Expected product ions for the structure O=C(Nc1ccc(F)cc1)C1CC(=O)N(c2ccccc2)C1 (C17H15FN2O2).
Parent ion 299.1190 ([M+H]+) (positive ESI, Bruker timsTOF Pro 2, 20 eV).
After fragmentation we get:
[299.1197, 18]; [194.0622, 10]; [188.0716, 3]; [160.0765, 8]; [106.0654, 100]
